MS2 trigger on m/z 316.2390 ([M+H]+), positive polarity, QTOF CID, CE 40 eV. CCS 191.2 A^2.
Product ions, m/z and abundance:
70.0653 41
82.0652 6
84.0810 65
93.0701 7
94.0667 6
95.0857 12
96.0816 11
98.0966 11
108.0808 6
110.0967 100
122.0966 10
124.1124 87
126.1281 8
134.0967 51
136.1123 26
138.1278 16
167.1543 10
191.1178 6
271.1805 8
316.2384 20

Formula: C19H29N3O
Smiles: CCc1cccc(NC(=O)CN2CCC3C(CCCN3C)C2)c1
